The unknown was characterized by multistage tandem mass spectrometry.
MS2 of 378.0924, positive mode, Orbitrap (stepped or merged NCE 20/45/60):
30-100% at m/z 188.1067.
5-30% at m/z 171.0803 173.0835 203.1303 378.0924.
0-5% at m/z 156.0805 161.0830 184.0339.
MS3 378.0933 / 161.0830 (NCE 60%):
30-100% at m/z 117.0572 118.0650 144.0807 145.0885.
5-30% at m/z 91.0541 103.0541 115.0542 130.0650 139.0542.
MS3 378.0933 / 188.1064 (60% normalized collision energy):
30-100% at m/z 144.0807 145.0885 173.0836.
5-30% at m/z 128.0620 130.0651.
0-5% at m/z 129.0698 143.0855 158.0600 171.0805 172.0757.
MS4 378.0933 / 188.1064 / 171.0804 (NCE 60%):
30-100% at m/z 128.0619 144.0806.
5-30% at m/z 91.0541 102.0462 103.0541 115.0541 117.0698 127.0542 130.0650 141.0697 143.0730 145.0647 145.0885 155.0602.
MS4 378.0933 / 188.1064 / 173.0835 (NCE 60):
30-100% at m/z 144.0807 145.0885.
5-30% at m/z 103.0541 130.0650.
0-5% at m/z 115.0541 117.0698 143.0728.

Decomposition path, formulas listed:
C19H21ClNO3S+, minus C9H10ClO2S gives C10H11NO+
C19H21ClNO3S+, minus C7H7ClO2S gives C12H14NO+, minus H3N gives C12H11O+
C19H21ClNO3S+, minus C7H7ClO2S gives C12H14NO+, minus CH3 gives C11H11NO+
1. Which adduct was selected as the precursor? [M+H]+
2. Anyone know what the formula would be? C19H20ClNO3S
3. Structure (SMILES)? COc1cccc2c1N(S(=O)(=O)c1ccc(Cl)cc1)C(C)(C)C=C2C
